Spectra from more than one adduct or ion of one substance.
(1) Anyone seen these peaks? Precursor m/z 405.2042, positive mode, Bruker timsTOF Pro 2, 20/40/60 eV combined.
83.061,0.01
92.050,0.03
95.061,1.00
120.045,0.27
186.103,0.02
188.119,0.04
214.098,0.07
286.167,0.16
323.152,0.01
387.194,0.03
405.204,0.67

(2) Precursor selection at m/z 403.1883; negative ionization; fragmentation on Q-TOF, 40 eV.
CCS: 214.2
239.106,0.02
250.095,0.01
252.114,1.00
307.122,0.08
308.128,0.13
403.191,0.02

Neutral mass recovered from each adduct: 404.1969 from 405.2042 as [M+H]+, 404.1956 from 403.1883 as [M-H]-.
{"formula": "C22H24N6O2", "fragments": "from the [M+H]+ precursor, 387.194 C22H23N6O+, 214.098 C12H12N3O+, 188.119 C11H14N3+, 120.045 C7H6NO+, 95.061 C5H7N2+", "smiles": "Cc1ccc(NC(=O)c2ccc(NCc3nccn3C)cc2)cc1N1CCNC1=O", "name": "4-{[(1-methyl-1H-imidazol-2-yl)methyl]amino}-N-[4-methyl-3-(2-oxoimidazolidin-1-yl)phenyl]benzamide"}
